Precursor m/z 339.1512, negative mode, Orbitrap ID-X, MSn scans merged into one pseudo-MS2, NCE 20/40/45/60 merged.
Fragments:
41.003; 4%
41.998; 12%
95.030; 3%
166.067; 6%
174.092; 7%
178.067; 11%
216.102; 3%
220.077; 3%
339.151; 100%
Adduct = [M-H]-
Candidate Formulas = C10H19F3N8O2 (+0.5 ppm), C20H21FN2O2 (-0.7 ppm), C21H25O2P (-2.2 ppm), C15H30ClO4P (+4.3 ppm); 23 CHNOPSFCl formulas within 5 ppm
Formula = C20H21FN2O2
Precursor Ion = C20H20FN2O2-
Fragments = 178.067 C10H9FNO-; 174.092 C11H12NO-; 41.998 CNO-
Smiles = Cc1ccc(CN2CC(C(=O)CNc3ccc(F)cc3)CC2=O)cc1
